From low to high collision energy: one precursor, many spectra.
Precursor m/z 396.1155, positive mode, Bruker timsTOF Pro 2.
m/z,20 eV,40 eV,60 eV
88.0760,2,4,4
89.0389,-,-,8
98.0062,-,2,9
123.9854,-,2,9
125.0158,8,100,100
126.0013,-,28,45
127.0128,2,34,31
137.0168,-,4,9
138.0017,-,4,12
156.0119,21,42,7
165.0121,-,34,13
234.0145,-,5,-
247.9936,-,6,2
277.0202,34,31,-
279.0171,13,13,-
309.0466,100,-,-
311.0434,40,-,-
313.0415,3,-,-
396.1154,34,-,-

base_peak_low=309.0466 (C14H14ClN2O2S+); base_peak_high=125.0158 (C7H6Cl+)
Which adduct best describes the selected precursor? [M+H]+
What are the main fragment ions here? 309.0466 C14H14ClN2O2S+; 277.0202 C13H10ClN2OS+; 165.0121 C7H5N2OS+; 156.0119 C6H6NO2S+; 138.0017 C6H4NOS+; 126.0013 C5H4NOS+; 125.0158 C7H6Cl+
What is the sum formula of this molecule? C18H22ClN3O3S
What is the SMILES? COCc1ncsc1C(=O)NCC(c1ccc(Cl)cc1)N1CCOCC1
